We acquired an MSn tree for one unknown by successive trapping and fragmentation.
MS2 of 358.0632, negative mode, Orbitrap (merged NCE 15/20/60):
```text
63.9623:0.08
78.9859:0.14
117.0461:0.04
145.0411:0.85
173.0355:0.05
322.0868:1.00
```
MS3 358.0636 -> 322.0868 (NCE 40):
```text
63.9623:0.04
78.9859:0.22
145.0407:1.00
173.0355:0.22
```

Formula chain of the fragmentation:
C14H17ClN3O4S- -(ClH)-> C14H16N3O4S-
Question: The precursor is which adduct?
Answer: [M+Cl]-
Question: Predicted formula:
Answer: C14H17N3O4S
Question: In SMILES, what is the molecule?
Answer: CS(=O)(=O)C1CCN(C(=O)Cn2c(=O)[nH]c3ccccc32)C1
